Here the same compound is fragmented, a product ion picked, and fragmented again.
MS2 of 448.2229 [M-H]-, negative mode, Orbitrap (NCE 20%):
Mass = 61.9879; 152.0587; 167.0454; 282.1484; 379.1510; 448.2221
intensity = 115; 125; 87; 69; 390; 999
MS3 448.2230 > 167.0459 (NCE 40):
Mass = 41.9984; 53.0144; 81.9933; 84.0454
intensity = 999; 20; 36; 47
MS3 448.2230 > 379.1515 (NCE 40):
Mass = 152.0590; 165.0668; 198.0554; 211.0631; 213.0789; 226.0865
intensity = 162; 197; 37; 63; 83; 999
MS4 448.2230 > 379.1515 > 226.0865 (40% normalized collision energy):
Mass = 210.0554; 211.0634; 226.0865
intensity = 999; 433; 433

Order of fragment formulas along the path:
C26H30N3O4- -(C5H9)-> C21H21N3O4- -(C7H9N2O2)-> C14H12NO2-
1. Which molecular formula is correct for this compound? C26H31N3O4
2. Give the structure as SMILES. C=CC(C)(C)C1(CC2NC(=O)C3CCCN3C2=O)C(=O)Nc2cc3c(cc21)C=CC(C)(C)O3
3. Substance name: Asperversiamide H
